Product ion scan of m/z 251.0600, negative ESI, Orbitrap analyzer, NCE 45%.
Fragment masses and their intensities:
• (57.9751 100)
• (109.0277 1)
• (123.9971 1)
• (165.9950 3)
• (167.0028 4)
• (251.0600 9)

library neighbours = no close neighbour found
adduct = [M-H]-
formula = C10H12N4O2S
groups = imidazole, pyrimidine
smiles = O=c1[nH]c(=S)n(CC2CCCO2)c2nc[nH]c12
